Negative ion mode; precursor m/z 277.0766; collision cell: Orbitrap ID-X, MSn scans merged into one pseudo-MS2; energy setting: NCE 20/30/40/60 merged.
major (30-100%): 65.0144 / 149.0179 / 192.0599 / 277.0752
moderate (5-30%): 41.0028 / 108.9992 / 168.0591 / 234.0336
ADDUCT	[M-H]-
NEUTRAL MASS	278.0837
CANDIDATE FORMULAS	C6H13F3N4O5 (+0.3 ppm), C12H14N4O2S (+0.5 ppm), C12H11F5N2 (-1.3 ppm), C9H15FN4O3S (-3.6 ppm), C6H17Cl2FN6O (+5.0 ppm); 18 CHNOPSFCl formulas within 5 ppm
FORMULA	C12H14N4O2S
FRAGMENTS	234.0336 C10H8N3O2S-, 192.0599 C9H10N3S-, 149.0179 C7H5N2S-, 108.9992 C5H3NS-, 65.0144 C3HN2-
SMILES	Cc1cc(C(=O)Nc2nc3c(s2)CN(C)CC3)on1
